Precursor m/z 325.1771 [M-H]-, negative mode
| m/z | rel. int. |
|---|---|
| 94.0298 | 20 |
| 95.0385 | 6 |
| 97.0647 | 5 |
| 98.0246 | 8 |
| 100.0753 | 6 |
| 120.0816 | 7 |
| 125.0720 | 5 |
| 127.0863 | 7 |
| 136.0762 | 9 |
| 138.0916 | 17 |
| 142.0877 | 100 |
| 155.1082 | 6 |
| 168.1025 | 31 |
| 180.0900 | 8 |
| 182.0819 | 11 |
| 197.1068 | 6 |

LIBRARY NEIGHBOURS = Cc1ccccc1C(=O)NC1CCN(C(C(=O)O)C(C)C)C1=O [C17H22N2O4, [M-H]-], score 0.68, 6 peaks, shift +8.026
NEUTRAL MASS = 326.1842
FORMULA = C16H26N2O5
FRAGMENTS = 168.1025 C9H14NO2-, 142.0877 C7H12NO2-, 94.0298 C5H4NO-
SMILES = CC(C)C(C(=O)O)N1CCC(NC(=O)C2(C)CCOCC2)C1=O
INSTRUMENT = Bruker timsTOF Pro 2
COLLISION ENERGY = 60 eV
CCS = 178.3
